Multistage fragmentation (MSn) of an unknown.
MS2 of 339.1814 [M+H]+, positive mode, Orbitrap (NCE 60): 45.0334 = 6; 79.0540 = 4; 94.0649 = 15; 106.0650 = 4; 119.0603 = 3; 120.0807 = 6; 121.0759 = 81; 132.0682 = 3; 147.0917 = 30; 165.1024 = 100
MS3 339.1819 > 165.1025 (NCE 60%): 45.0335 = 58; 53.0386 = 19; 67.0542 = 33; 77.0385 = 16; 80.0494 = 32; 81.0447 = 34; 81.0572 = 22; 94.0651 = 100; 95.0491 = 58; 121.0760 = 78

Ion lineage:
C19H23N4O2+ -(C10H10N2O)-> C9H13N2O+
Deduce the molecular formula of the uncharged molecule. C19H22N4O2
What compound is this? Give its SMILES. Cc1ccc2[nH]c(C(=O)NC3CCCc4c3cnn4CCO)cc2c1
